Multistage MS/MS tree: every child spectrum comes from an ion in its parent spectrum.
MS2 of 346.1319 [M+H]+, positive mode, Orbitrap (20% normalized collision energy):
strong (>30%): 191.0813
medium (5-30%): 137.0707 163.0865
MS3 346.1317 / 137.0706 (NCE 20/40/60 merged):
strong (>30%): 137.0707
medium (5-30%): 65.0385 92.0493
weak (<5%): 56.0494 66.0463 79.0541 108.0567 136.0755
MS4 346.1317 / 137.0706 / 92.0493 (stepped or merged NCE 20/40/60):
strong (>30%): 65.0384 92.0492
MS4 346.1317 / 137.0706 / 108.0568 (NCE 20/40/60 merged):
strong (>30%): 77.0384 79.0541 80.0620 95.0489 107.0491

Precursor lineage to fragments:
C18H21ClN3O2+, minus C11H12ClNO gives C7H9N2O+, minus CH3NO gives C6H6N+
C18H21ClN3O2+, minus C11H12ClNO gives C7H9N2O+, minus HN2 gives C7H8O+
Formula	C18H20ClN3O2
Smiles	CC(C(=O)NCCc1ccc(Cl)cc1)n1nc2c(cc1=O)CCC2
